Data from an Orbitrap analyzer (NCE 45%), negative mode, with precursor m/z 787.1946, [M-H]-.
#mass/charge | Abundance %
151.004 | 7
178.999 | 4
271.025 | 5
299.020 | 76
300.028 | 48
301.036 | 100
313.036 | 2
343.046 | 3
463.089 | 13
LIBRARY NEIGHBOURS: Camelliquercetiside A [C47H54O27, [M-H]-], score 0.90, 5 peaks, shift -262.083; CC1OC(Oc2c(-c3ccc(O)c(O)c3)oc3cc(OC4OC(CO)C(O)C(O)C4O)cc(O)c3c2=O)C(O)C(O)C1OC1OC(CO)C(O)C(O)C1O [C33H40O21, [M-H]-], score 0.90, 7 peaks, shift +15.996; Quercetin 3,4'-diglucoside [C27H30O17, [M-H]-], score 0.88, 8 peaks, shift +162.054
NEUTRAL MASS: 788.2011
FORMULA: C33H40O22
FRAGMENTS: 301.036 C15H9O7-; 300.028 C15H8O7-; 299.020 C15H7O7-
RDBE: 14
NP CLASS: Shikimates and Phenylpropanoids > Flavonoids > Flavonols
GROUPS: phenol; alcohol; glycoside; benzene ring
NAME: Quercetin 3-O-beta-D-glucose-7-O-beta-D-gentiobioside
SMILES: O=c1c(OC2OC(CO)C(O)C(O)C2O)c(-c2ccc(O)c(O)c2)oc2cc(OC3OC(COC4OC(CO)C(O)C(O)C4O)C(O)C(O)C3O)cc(O)c12
REPORTED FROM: Gleditsia triacanthos
